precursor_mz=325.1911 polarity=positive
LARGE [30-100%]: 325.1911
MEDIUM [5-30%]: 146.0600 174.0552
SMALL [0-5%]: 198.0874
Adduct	[M+H]+
Candidate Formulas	C20H24N2O2 (+0.1 ppm), C17H28ClF3 (+2.0 ppm), C15H27F3N2S (-2.7 ppm), C15H25ClN6 (+2.8 ppm), C18H29O3P (-5.0 ppm); 14 CHNOPSFCl formulas within 5 ppm
Formula	C20H24N2O2
Smiles	O=C(c1nccc2ccccc12)N1CCC(C2CCOCC2)CC1
Instrument	Orbitrap ID-X
Collision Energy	NCE 20%
